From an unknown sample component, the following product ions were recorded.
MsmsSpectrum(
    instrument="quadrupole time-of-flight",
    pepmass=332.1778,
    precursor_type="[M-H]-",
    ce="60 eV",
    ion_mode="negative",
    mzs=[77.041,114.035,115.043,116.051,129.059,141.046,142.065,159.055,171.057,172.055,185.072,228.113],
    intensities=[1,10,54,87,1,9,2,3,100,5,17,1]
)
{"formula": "C21H23N3O", "smiles": "O=C(NCCCN1CCc2ccccc2C1)c1ccc2cc[nH]c2c1"}
